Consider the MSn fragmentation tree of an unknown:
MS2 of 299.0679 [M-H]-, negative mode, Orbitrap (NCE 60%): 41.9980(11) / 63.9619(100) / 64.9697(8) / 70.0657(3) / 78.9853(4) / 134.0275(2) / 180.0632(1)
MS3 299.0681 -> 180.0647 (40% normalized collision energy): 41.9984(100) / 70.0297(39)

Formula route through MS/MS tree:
C10H14F3N2O3S- -(C3H5NO2S)-> C7H9F3NO-
So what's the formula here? C10H15F3N2O3S. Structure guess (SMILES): O=C(NCC1(C(F)(F)F)CC1)N1CCS(=O)(=O)CC1.
